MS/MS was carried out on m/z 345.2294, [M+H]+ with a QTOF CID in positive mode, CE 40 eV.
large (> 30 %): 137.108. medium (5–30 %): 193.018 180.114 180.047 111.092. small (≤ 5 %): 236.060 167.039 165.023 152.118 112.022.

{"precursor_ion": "C19H29N4O2+", "formula": "C19H28N4O2", "rdbe": "8", "smiles": "c1(C(C)NC(=O)NCC(C)Oc2cccc(C)c2)c(C)nn(C)c1C"}
